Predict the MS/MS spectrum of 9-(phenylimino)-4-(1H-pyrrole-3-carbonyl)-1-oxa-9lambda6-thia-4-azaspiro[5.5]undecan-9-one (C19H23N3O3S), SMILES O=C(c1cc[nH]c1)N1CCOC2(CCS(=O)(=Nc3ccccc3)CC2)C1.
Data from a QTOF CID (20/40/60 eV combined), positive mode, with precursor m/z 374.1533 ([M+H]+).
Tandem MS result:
65.0390 [75] 92.0501 [612] 94.0295 [583] 113.0428 [75] 174.0956 [140] 185.0715 [141] 267.1167 [159] 374.1544 [999]
